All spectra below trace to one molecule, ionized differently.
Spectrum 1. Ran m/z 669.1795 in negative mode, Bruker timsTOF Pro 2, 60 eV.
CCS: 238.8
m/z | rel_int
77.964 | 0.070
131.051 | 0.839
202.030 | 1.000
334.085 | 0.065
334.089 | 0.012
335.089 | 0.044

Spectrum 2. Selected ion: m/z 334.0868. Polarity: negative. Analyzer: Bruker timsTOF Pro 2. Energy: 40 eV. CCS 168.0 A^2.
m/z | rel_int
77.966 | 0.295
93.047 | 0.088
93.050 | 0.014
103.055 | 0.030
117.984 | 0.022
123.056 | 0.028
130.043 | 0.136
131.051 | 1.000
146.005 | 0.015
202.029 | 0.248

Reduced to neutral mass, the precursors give 335.0934 from 669.1795 as [2M-H]-, 335.0941 from 334.0868 as [M-H]-.
Q: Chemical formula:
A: C15H17N3O4S
Q: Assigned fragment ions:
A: from the [2M-H]- precursor, 131.051 C9H7O-; 77.964 NO2S-
Q: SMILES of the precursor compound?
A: O=S(=O)(NC1CCc2c(O)cccc21)c1cnn2c1OCCC2
Q: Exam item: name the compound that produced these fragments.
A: N-(4-hydroxy-2,3-dihydro-1H-inden-1-yl)-5H,6H,7H-pyrazolo[3,2-b][1,3]oxazine-3-sulfonamide
